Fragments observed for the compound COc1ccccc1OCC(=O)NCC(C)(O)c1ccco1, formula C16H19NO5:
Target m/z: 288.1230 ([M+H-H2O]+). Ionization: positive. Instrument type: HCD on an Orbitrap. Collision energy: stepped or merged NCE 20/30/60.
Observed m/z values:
122.0359	100	C7H6O2+
136.0756	64	C8H10NO+
125.0596	39	C7H9O2+
165.0785	27	C9H11NO2+
137.0596	26	C8H9O2+
288.1231	23	C16H18NO4+
124.0756	20	C7H10NO+
95.0489	17	C6H7O+
147.0678	16	C9H9NO+
108.0806	15	C7H10N+
79.0539	12	C6H7+
121.0281	9	C7H5O2+
96.0806	9	C6H10N+
155.0701	8
91.0539	8	C7H7+
94.0648	8	C6H8N+
